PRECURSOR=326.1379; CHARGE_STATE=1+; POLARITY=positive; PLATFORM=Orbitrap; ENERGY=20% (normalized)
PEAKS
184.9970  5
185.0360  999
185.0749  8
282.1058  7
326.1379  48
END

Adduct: [M+H]+
Candidate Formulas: C14H20ClN5O2 (+0.2 ppm), C10H21FN5O4P (-2.8 ppm), C11H21ClFN5O3 (-3.3 ppm), C12H24NO7P (+4.9 ppm); 25 CHNOPSFCl formulas within 5 ppm
Formula: C14H20ClN5O2
Rdbe: 7
Smiles: CCCCn1nnnc1NCc1cc(Cl)c(OC)c(OC)c1
